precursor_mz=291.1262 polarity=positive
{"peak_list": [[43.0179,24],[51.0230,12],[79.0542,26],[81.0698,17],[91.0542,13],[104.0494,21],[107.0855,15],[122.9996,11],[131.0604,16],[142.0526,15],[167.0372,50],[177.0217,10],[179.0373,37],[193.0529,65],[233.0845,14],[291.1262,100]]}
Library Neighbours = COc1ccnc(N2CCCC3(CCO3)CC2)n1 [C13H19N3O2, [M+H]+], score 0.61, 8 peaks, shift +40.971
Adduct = [M+H]+
Formula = C16H19ClN2O
Fragments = 193.0529 C10H10ClN2+, 179.0373 C9H8ClN2+, 167.0372 C8H8ClN2+, 79.0542 C6H7+, 43.0179 C2H3O+
Smiles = Cc1c(N2C3CCC2CC(C)(O)C3)ccc(C#N)c1Cl
Instrument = Orbitrap ID-X, MSn scans merged into one pseudo-MS2
Collision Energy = NCE 20/40/45/60 merged
